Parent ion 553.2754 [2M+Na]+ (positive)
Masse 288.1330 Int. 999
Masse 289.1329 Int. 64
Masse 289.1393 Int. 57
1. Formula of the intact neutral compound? C13H19N3O3
2. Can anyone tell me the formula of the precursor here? C26H38N6NaO6+
3. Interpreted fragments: 288.1330 C13H19N3NaO3+
4. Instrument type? Bruker timsTOF Pro 2
5. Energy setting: 40 eV
6. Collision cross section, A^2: 239.0
